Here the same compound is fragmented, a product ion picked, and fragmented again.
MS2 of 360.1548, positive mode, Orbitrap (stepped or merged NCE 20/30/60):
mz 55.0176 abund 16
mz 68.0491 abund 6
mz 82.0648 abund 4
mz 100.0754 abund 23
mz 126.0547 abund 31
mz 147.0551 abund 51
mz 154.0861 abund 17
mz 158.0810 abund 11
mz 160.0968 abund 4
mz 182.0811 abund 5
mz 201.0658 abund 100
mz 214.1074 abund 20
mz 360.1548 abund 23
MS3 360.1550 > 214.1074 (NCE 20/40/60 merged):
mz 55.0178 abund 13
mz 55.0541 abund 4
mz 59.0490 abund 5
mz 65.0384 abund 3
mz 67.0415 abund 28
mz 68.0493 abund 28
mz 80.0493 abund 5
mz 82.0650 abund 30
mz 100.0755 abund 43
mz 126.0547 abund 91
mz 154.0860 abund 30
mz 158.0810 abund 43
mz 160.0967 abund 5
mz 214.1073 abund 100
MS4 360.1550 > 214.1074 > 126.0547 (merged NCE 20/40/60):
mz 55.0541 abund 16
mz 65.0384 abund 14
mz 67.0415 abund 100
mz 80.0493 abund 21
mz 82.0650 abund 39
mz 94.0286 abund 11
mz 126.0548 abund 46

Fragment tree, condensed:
C18H22N3O5+ -(C8H6N2O)-> C10H16NO4+ -(C4H8O2)-> C6H8NO2+
Precursor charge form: [M+H]+
What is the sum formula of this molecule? C18H21N3O5
Output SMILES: COC(=O)C1CC(OC)CN1C(=O)CCn1cnc2ccccc2c1=O
